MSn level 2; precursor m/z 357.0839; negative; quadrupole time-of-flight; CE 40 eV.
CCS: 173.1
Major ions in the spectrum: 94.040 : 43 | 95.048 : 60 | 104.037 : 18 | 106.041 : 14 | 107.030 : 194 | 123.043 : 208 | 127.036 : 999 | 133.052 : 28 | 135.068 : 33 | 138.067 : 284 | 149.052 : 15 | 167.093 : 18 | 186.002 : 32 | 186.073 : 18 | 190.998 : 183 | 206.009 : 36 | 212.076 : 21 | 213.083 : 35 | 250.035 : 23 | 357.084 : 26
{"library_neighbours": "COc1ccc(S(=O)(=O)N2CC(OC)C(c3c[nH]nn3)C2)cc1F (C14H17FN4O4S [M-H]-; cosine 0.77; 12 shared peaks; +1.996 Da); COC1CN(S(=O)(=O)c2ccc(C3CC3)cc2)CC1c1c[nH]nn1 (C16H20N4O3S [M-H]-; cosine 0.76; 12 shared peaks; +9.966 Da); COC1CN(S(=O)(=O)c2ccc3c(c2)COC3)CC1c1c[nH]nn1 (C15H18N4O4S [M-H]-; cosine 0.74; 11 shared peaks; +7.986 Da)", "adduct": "[M-H]-", "candidate_formulas": "C14H16F2N4O3S (+0.2 ppm), C12H18F4N4S2 (+0.8 ppm), C16H19FO6S (+7.1 ppm), C11H20F2N4O3S2 (-9.3 ppm), C17H12F2N4O3 (+9.6 ppm); 120 CHNOPSFCl formulas within 10 ppm", "formula": "C14H16F2N4O3S", "smiles": "COC1CN(S(=O)(=O)c2cc(C)c(F)cc2F)CC1c1c[nH]nn1"}
